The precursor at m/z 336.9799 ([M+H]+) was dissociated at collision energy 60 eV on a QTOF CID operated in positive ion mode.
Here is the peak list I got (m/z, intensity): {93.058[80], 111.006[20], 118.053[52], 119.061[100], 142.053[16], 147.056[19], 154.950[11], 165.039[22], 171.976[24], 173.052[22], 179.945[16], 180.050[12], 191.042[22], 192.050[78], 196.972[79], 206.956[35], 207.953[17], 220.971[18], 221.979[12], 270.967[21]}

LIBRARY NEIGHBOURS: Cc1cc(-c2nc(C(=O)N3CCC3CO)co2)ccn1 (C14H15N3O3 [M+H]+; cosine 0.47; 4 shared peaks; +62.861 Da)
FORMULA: C11H8BrF3N2O2
FRAGMENTS: 270.967 C10H6BrF2N2+, 206.956 C8H4BrN2+, 192.050 C10H6F2N2+, 171.976 C6H7BrN+, 93.058 C6H7N+
GROUPS: amide, lactam, benzene ring, trifluoromethyl, aryl bromide
SMILES: O=C1CN(C(=O)CC(F)(F)F)c2cc(Br)ccc2N1
NAME: 6-bromo-4-(3,3,3-trifluoropropanoyl)-1,2,3,4-tetrahydroquinoxalin-2-one
